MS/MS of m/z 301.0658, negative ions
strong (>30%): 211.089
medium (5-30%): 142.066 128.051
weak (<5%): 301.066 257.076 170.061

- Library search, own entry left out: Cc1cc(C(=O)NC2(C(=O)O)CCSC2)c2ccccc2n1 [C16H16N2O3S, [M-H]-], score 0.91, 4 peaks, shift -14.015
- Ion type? [M-H]-
- Formulas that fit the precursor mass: C11H17ClF2O5 (-0.6 ppm), C9H13F3N2O6 (+1.7 ppm), C15H14N2O3S (+1.9 ppm), C8H11FN8O2S (+7.0 ppm); 59 CHNOPSFCl formulas within 10 ppm
- Chemical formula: C15H14N2O3S
- Major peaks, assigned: 211.089 C13H11N2O-; 128.051 C9H6N-
- What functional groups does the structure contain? carboxylic acid; amide; thioether; benzene ring; pyridine
- What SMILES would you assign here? O=C(NC1(C(=O)O)CCSC1)c1nccc2ccccc12
- Instrument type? Bruker timsTOF Pro 2
- Collision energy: stepped 20/40/60 eV
- CCS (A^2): 175.2
